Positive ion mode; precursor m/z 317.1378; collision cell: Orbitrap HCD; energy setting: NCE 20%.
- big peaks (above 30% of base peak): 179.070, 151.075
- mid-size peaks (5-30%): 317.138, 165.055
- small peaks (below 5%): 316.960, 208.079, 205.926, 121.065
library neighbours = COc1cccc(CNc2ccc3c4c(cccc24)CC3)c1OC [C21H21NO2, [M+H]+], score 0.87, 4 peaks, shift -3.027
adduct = [M+H]+
formula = C18H20O5
smiles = c1(OC)cc(C(=O)Cc2ccc(OC)c(OC)c2)ccc1OC
